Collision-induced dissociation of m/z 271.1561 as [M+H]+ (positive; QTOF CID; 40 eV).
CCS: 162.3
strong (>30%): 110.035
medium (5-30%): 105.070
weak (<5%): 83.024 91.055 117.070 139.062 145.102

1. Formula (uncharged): C15H18N4O
2. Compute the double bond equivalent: 9
3. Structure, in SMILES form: c1ccccc1C1N(C(=O)c2ncn(C)n2)CC1(C)C
